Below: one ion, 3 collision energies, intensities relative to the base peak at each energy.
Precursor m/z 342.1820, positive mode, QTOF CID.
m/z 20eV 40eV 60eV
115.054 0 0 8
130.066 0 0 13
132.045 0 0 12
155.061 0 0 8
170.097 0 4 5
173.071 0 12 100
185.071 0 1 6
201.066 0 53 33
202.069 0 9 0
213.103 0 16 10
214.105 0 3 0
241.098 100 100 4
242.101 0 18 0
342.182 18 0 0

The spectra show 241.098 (C14H13N2O2+) as the strongest signal at low energy, with 173.071 (C10H9N2O+) taking its place at high energy.
adduct	[M+H]+
formula	C19H23N3O3
smiles	O=C(CCc1nc2ccccc2c(=O)n1C1CC1)NCC1CCCO1
name	3-(3-cyclopropyl-4-oxo-3,4-dihydroquinazolin-2-yl)-N-[(oxolan-2-yl)methyl]propanamide
